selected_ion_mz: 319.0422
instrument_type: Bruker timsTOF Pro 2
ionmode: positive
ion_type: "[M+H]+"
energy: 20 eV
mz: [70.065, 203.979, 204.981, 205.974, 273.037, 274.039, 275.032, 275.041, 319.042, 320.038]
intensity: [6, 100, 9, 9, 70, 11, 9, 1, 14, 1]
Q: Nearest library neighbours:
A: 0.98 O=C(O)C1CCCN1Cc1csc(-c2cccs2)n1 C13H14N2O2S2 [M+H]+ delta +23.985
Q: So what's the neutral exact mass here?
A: 318.0344
Q: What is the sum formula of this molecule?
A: C11H14N2O5S2
Q: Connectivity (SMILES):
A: CNS(=O)(=O)c1csc(C(=O)N2CCCC2C(=O)O)c1
Q: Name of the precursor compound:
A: (2R)-1-[4-(methylsulfamoyl)thiophene-2-carbonyl]pyrrolidine-2-carboxylic acid
